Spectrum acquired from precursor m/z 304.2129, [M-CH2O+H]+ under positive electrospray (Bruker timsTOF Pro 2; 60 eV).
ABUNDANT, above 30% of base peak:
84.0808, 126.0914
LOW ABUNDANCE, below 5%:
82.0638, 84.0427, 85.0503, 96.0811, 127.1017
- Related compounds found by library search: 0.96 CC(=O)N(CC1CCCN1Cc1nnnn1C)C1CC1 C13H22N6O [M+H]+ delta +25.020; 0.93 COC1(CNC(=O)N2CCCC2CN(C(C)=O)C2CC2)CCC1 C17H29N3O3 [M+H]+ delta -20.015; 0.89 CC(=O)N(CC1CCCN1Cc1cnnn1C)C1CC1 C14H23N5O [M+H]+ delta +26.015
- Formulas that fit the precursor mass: C17H27N5O2 (-0.9 ppm), C12H28ClN9 (+1.7 ppm), C12H27F4N5O (+3.0 ppm), C14H28FN5O3 (-4.3 ppm), C15H26F3N5 (+6.5 ppm); 10 CHNOPSFCl formulas within 10 ppm
- Assigned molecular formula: C17H27N5O2
- What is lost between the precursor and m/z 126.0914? C9H14N4
- What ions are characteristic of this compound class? 84.0808 = tetrahydropyridinium (piperidine type)
- Structure, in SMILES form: Cc1ccc(N2CCCC(NCCC(=O)N3CCOCC3)C2)nn1
